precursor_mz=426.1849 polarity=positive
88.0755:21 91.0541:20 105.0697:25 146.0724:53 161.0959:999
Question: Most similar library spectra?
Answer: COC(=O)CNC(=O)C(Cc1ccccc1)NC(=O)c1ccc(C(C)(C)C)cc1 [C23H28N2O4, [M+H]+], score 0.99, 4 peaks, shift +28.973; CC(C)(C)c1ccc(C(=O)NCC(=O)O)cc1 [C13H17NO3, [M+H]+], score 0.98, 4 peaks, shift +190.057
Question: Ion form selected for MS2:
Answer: [M+H]+
Question: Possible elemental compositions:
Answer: C23H27N3O3S (+0.7 ppm), C17H33Cl2N5OS (-1.6 ppm), C11H27F4N9S2 (+2.2 ppm), C12H27ClF3N7O4 (+2.6 ppm), C20H25F2N3O5 (+3.3 ppm); 73 CHNOPSFCl formulas within 5 ppm
Question: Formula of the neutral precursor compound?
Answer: C23H27N3O3S
Question: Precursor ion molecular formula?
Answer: C23H28N3O3S+
Question: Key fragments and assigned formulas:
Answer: 161.0959 C11H13O+; 146.0724 C10H10O+
Question: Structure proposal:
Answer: N1(C(=O)c2ccccc2NC(=S)NC(=O)c2ccc(C(C)(C)C)cc2)CCOCC1
Question: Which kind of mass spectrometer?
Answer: Orbitrap ID-X
Question: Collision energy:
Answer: NCE 60
